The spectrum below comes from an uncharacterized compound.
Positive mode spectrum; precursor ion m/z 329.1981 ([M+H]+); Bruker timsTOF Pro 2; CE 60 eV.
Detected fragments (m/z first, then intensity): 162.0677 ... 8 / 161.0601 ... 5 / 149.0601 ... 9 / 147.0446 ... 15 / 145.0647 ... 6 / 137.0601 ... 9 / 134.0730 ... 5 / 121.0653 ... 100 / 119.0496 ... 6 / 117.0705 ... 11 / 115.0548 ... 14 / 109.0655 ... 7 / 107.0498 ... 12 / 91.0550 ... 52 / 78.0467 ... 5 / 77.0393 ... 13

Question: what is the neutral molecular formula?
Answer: C18H24N4O2
Question: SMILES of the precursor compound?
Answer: c1cnc(N(C)C)nc1CNC1CCCOc2ccc(OC)cc21
